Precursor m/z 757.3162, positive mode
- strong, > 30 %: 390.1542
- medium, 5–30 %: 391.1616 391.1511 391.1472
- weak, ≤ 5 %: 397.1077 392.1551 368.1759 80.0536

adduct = [2M+Na]+
neutral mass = 367.1644
formula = C19H21N5O3
precursor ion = C38H42N10NaO6+
fragments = 390.1542 C19H21N5NaO3+
rdbe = 12
instrument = Bruker timsTOF Pro 2
collision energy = 40 eV
ccs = 269.1
